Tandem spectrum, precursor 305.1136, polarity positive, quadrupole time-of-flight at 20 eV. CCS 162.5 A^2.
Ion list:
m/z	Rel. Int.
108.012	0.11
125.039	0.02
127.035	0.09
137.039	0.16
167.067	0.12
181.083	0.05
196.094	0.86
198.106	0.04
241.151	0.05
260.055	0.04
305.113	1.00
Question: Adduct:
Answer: [M+H]+
Question: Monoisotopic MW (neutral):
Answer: 304.1057
Question: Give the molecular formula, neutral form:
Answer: C13H18F2N2O2S
Question: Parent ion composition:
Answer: C13H19F2N2O2S+
Question: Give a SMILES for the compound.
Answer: CN(C)S(=O)(=O)N1CCCC(c2cc(F)ccc2F)C1
